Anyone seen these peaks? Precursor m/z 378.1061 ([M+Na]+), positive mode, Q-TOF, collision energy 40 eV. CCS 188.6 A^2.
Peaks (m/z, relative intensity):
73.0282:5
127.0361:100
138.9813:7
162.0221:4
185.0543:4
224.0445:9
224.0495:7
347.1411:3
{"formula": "C16H19F2N3O2S", "smiles": "CCC(Sc1n[nH]c(=O)n1CC1CCCO1)c1ccc(F)cc1F", "name": "3-{[1-(2,4-difluorophenyl)propyl]sulfanyl}-4-[(oxolan-2-yl)methyl]-4,5-dihydro-1H-1,2,4-triazol-5-one"}
